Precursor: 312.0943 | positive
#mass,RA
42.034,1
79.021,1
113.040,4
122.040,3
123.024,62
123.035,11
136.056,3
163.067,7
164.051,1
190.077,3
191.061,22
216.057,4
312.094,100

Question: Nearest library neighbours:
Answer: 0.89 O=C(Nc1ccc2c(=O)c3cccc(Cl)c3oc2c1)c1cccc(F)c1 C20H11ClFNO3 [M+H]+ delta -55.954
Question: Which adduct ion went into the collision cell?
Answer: [M+H]+
Question: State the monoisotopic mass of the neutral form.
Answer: 311.0870
Question: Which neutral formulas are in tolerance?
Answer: C17H11F2N3O (0.0 ppm), C7H17F4N5S2 (+2.8 ppm), C11H21NO5S2 (+2.9 ppm), C9H18N3O7P (-3.9 ppm), C10H18ClN3O6 (-4.5 ppm); 26 CHNOPSFCl formulas within 5 ppm
Question: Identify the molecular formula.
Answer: C17H11F2N3O
Question: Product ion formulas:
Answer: 216.057 C11H7FN3O+; 190.077 C10H9FN3+; 123.024 C7H4FO+
Question: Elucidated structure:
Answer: O=C(Nc1cnc(-c2ccc(F)cc2)nc1)c1ccc(F)cc1
Question: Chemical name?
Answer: 4-fluoro-N-[2-(4-fluorophenyl)pyrimidin-5-yl]benzamide
Question: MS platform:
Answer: Orbitrap ID-X
Question: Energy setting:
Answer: stepped or merged NCE 20/45/60
